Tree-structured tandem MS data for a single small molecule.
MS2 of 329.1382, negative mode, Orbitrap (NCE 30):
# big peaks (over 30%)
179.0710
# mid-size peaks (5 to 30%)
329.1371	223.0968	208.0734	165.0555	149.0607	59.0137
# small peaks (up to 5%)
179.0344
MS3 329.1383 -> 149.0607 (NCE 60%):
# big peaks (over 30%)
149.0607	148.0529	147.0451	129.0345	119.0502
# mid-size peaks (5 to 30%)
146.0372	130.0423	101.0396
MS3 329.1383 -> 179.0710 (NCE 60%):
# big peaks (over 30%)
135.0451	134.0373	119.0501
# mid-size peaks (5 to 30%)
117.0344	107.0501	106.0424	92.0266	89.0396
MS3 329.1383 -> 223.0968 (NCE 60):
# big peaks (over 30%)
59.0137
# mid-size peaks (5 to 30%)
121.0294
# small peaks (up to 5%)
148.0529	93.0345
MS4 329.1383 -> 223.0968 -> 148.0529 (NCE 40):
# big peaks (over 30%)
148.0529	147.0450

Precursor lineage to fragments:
C19H21O5- -(C10H12O3)-> C9H9O2-
C19H21O5- -(C9H10O2)-> C10H11O3-
C19H21O5- -(C7H6O)-> C12H15O4- -(C3H7O2)-> C9H8O2-
1. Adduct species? [M-H]-
2. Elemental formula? C19H22O5
3. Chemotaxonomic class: Phenols / Methoxyphenols
4. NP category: Shikimates and Phenylpropanoids > Diarylheptanoids
5. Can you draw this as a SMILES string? COc1cc(CCCOC(=O)CCc2ccc(O)cc2)ccc1O
6. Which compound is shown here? 3-(4-hydroxy-3-methoxyphenyl)propyl 3-(4-hydroxyphenyl)propanoate
7. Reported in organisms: Dendrobium plicatile
